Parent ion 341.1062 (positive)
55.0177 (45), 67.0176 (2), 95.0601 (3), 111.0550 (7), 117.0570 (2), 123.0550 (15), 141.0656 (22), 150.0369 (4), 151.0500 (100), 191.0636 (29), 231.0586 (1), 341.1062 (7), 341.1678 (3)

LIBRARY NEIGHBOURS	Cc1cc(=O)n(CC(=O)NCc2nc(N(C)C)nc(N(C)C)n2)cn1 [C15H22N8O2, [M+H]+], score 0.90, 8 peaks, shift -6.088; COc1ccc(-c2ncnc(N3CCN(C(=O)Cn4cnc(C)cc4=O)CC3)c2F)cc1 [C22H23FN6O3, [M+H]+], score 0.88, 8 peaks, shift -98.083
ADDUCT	[M+H]+
FORMULA	C17H16N4O2S
SMILES	Cc1cc(=O)n(CC(=O)Nc2ccccc2-c2csc(C)n2)cn1
INSTRUMENT	Orbitrap ID-X
COLLISION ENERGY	NCE 15/20/60 merged
